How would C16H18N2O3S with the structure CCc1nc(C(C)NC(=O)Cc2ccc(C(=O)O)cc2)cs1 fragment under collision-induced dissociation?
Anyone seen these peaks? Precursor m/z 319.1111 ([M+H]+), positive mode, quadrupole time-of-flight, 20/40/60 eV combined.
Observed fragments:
peak_mz,Relative intensity,Ion
85.011,9,
125.030,9,C6H7NS+
140.054,100,C7H10NS+
319.112,9,C16H19N2O3S+
